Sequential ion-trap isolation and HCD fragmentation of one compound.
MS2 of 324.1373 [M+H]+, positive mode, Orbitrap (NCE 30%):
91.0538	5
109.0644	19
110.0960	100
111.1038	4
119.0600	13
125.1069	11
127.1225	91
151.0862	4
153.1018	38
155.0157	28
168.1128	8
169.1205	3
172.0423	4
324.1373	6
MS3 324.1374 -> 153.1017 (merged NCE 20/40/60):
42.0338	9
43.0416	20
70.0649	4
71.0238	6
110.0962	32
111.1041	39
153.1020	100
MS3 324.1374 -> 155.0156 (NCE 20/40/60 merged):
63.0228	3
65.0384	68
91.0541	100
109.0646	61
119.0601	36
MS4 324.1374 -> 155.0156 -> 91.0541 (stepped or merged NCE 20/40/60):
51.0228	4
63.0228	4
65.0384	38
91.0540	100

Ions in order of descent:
C15H22N3O3S+ -(C7H9NO2S)-> C8H13N2O+
C15H22N3O3S+ -(C8H15N3O)-> C7H7O2S+ -(O2S)-> C7H7+
1. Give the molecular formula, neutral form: C15H21N3O3S
2. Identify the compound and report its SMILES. Cc1ccc(S(=O)(=O)NC(=O)NN2CC3CCCC3C2)cc1
3. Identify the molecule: gliclazide
